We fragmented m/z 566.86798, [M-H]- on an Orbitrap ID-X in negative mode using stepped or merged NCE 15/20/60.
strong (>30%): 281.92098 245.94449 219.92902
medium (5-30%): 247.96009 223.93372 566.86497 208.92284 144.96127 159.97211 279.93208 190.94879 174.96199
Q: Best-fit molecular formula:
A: C16H16Cl4N2O4S4
Q: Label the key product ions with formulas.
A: 281.92098 C8H6Cl2NO2S2-, 247.96009 C8H7ClNO2S2-, 245.94449 C8H5ClNO2S2-
Q: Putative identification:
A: KC7f2
Q: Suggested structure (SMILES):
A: S(=O)(=O)(NCCSSCCNS(=O)(=O)c1cc(Cl)ccc1Cl)c1cc(Cl)ccc1Cl
